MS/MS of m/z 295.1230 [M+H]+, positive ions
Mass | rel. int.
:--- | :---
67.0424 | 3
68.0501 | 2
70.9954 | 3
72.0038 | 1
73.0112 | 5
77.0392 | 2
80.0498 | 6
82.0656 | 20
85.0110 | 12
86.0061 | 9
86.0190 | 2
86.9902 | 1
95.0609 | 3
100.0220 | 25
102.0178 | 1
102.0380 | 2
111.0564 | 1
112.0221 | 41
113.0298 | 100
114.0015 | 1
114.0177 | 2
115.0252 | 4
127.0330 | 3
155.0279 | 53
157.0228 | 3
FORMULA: C13H18N4O2S
PRECURSOR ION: C13H19N4O2S+
FRAGMENTS: 155.0279 C6H7N2OS+; 127.0330 C5H7N2S+; 113.0298 C5H7NS+; 112.0221 C5H6NS+; 100.0220 C4H6NS+; 86.0061 C3H4NS+; 82.0656 C5H8N+; 80.0498 C5H6N+
SMILES: Cc1ncsc1CNC(=O)NC(C)c1c(C)noc1C
INSTRUMENT: Bruker timsTOF Pro 2
COLLISION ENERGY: 60 eV
CCS: 162.3
